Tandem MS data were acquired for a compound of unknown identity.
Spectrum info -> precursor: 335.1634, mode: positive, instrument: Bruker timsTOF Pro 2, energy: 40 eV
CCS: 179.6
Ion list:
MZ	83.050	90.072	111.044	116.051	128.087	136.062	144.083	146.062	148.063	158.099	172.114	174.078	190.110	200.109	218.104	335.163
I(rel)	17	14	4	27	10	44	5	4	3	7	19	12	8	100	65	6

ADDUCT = [M+H]+
PRECURSOR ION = C15H20FN6O2+
FRAGMENTS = 200.109 C10H15FNO2+; 172.114 C9H15FNO+; 116.051 C5H7FNO+
FORMULA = C15H19FN6O2
SMILES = O=C(C1CCC(Cn2cnc3c(N)ncnc32)O1)N1CC(C)(F)C1
